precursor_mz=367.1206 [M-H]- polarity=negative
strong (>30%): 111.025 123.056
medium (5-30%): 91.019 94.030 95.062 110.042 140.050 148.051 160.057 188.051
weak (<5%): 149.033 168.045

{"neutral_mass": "368.1285", "formula": "C19H17FN4O3", "groups": "amide; benzene ring; pyridine; aryl fluoride", "smiles": "Cc1n[nH]c(=O)c(C(=O)NCc2cccnc2Oc2cccc(F)c2)c1C", "instrument": "Bruker timsTOF Pro 2", "collision_energy": "60 eV", "ccs": "193.5"}
